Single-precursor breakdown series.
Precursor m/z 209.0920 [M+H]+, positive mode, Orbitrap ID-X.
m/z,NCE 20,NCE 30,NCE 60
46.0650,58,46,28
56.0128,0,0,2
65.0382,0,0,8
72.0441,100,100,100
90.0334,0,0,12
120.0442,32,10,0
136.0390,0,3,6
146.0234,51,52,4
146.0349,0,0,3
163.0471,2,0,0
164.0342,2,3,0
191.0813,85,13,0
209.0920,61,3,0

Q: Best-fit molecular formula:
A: C10H12N2O3
Q: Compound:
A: 3-[(dimethylcarbamoyl)amino]benzoic acid
Q: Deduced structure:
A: CN(C)C(=O)Nc1cccc(C(=O)O)c1
